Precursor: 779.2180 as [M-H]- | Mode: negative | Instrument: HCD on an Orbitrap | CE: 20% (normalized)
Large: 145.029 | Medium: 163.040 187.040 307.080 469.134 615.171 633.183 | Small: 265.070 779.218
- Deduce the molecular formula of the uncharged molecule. C39H40O17
- Assigned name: Myricadenin A
- Top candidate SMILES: O=C(C=Cc1ccc(O)cc1)OCC1OC(OC2(CO)OC(CO)C(OC(=O)C=Cc3ccc(O)cc3)C2O)C(OC(=O)C=Cc2ccc(O)cc2)C(O)C1O
